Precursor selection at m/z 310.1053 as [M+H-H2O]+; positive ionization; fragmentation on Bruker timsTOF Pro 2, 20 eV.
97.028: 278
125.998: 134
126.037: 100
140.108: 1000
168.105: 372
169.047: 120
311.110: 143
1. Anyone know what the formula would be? C16H16F3NO3
2. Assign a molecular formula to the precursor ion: C16H15F3NO2+
3. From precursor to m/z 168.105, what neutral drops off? C7HF3
4. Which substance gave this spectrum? 1-{3-[3-(trifluoromethyl)phenyl]pyrrolidine-1-carbonyl}cyclopropane-1-carboxylic acid
5. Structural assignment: O=C(O)C1(C(=O)N2CCC(c3cccc(C(F)(F)F)c3)C2)CC1
